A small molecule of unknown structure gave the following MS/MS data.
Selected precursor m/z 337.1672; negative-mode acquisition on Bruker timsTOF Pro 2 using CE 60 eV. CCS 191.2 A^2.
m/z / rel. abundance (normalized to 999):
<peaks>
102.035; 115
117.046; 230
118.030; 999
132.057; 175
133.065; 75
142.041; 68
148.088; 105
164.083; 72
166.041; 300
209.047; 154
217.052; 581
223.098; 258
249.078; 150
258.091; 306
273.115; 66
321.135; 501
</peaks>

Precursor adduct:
[M-H]-
Determine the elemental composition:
C19H22N4O2
Q: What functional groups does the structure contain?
amide; nitrile; benzene ring; pyrazole
Proposed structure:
CC(C)(C)c1cc(NC(=O)C2CCOC2)n(-c2ccc(C#N)cc2)n1
